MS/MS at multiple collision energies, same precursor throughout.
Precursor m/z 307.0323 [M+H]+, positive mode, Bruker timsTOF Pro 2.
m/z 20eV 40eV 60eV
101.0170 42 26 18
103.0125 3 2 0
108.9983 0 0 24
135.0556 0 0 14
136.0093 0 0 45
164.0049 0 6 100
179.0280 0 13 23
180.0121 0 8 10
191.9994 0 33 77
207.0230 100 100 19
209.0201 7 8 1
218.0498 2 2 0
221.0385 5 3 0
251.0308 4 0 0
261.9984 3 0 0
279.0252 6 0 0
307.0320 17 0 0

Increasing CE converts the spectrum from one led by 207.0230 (C9H7N2O2S+) to one led by 164.0049 (C7H4N2OS+).
Fragments	207.0230 C9H7N2O2S+, 191.9994 C8H4N2O2S+, 179.0280 C8H7N2OS+, 164.0049 C7H4N2OS+, 136.0093 C6H4N2S+, 101.0170 C3H5N2S+
Formula	C12H10N4O2S2
Smiles	COc1ccc2nc(NC(=O)c3snnc3C)sc2c1
